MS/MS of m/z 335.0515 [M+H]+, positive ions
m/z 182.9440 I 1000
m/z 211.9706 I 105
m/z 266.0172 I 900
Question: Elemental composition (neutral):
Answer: C14H15BrN4O
Question: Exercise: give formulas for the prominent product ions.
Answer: 266.0172 C12H13BrNO+, 211.9706 C8H7BrNO+, 182.9440 C7H4BrO+
Question: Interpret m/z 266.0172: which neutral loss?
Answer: C2H3N3
Question: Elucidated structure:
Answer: O=C(c1cccc(Br)c1)N1CCC(n2ccnn2)CC1
Question: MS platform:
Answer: Orbitrap ID-X
Question: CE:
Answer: NCE 30
